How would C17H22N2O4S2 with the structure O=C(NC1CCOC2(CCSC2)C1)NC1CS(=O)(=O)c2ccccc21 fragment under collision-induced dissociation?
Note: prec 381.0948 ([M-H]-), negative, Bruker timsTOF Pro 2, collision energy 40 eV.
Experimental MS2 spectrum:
182.028: 94,
164.018: 5,
144.053: 4,
144.048: 5,
144.045: 9,
118.067: 100,
77.039: 25,
63.962: 10
